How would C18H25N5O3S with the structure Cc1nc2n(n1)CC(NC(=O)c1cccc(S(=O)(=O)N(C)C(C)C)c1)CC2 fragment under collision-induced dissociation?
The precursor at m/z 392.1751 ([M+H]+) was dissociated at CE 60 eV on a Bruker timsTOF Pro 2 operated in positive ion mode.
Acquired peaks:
mz = [136.087, 105.034, 198.023, 135.079, 134.072, 97.064, 122.061, 110.072, 104.026, 77.039, 168.996, 121.029, 154.098, 78.035, 76.031, 170.027, 95.061, 124.087, 256.132, 93.034]
height = [100, 73, 31, 28, 24, 23, 22, 20, 19, 19, 19, 16, 14, 13, 11, 10, 9, 9, 8, 7]
Collision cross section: 192.5
